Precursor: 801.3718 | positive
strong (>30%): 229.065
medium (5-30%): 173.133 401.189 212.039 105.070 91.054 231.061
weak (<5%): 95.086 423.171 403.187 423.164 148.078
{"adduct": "[2M+H]+", "neutral_mass": "400.1821", "formula": "C22H28N2O3S", "fragments": "401.189 C22H29N2O3S+, 212.039 C9H10NO3S+, 173.133 C13H17+", "diagnostic_ions": "91.054 = benzyl/tropylium", "groups": "amide; sulfonamide; benzene ring", "smiles": "CC(=O)NCc1ccc(S(=O)(=O)NCC2(c3ccccc3)CCCCC2)cc1", "instrument": "Bruker timsTOF Pro 2", "collision_energy": "40 eV", "ccs": "282.2"}
